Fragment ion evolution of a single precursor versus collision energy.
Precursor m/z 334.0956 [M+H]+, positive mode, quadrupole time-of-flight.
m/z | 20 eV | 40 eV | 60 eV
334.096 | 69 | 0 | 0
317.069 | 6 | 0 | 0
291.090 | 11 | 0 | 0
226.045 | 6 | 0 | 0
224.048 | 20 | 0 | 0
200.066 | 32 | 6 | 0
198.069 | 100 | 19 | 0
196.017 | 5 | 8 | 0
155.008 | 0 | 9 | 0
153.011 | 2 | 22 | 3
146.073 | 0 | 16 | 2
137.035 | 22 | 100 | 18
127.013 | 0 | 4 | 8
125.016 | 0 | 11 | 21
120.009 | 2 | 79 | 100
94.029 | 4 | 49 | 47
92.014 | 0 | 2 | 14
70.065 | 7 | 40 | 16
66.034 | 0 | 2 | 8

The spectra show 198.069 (C10H13ClNO+) as the strongest signal at low energy, with 120.009 (C6H2NO2+) taking its place at high energy.
Question: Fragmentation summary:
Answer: 291.090 C15H16ClN2O2+; 224.048 C11H11ClNO2+; 198.069 C10H13ClNO+; 153.011 C8H6ClO+; 137.035 C6H5N2O2+; 125.016 C7H6Cl+; 120.009 C6H2NO2+; 94.029 C5H4NO+
Question: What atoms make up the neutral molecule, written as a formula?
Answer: C16H16ClN3O3
Question: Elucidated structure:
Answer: NC(=O)c1c[nH]c(C(=O)N2CCC(Oc3cccc(Cl)c3)C2)c1
Question: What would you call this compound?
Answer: 5-[3-(3-chlorophenoxy)pyrrolidine-1-carbonyl]-1H-pyrrole-3-carboxamide
